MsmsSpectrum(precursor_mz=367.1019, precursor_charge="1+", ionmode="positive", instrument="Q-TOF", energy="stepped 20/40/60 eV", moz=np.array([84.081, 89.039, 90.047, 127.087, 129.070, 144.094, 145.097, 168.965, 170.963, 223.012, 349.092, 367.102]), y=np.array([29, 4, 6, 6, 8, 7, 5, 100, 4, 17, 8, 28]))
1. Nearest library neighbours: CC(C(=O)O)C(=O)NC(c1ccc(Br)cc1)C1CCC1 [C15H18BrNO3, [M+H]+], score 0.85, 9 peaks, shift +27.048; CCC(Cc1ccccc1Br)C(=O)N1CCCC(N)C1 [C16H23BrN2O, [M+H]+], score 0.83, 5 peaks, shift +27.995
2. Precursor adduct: [M+H]+
3. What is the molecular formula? C17H23BrN2O2
4. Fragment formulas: 223.012 C11H12Br+, 168.965 C7H6Br+, 84.081 C5H10N+
5. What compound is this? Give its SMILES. CC1(O)CCN(C(=O)NC(c2ccc(Br)cc2)C2CCC2)C1
